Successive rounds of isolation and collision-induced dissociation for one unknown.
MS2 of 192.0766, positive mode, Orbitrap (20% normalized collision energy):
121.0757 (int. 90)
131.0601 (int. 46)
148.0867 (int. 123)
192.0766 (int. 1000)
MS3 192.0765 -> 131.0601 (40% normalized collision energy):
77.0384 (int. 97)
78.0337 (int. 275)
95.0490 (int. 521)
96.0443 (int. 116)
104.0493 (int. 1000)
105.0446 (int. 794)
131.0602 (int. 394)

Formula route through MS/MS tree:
C9H10N3O2+ -(CH3NO2)-> C8H7N2+
- Which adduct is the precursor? [M+H]+
- Give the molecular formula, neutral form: C9H9N3O2
- What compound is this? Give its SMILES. Cc1cnc2nn(CC(=O)O)cc2c1
